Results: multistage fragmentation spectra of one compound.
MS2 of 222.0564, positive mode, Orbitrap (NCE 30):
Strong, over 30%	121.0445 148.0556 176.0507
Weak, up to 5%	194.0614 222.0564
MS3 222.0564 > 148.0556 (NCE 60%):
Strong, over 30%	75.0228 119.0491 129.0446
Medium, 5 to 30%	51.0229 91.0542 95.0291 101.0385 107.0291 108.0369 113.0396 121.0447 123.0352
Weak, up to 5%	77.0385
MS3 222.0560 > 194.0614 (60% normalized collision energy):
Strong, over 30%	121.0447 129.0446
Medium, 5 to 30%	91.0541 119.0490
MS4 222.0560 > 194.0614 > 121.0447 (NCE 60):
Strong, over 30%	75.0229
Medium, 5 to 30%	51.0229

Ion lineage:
C11H9FNO3+ -(C2H2O3)-> C9H7FN+
C11H9FNO3+ -(CO)-> C10H9FNO2+
Precursor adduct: [M+H]+. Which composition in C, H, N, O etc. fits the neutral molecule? C11H8FNO3. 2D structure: O=C(O)Cc1coc(-c2ccc(F)cc2)n1.
